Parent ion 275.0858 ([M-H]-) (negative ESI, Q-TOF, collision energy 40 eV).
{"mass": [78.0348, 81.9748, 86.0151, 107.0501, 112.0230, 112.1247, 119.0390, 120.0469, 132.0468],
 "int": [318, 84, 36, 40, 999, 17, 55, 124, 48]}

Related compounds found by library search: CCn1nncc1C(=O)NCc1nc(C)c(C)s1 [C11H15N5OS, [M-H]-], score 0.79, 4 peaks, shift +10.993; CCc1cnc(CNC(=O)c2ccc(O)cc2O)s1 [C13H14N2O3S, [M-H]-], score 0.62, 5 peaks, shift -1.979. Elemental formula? C14H16N2O2S. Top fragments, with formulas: 120.0469 C7H6NO-; 119.0390 C7H5NO-; 112.0230 C5H6NS-. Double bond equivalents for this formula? 8. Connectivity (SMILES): Cc1nc(CNC(=O)c2cccc(CO)c2)sc1C. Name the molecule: N-[(4,5-dimethyl-1,3-thiazol-2-yl)methyl]-3-(hydroxymethyl)benzamide.
